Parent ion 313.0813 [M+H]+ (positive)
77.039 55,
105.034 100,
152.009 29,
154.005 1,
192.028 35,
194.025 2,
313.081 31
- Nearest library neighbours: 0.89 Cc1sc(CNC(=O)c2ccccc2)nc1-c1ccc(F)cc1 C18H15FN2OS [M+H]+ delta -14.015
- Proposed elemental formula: C17H13FN2OS
- Diagnostic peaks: 105.034 = benzoyl; 77.039 = phenyl
- Suggested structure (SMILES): O=C(NCc1nc(-c2ccccc2F)cs1)c1ccccc1
- Instrument: Bruker timsTOF Pro 2
- Which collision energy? 20/40/60 eV combined
- Collision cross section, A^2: 170.2
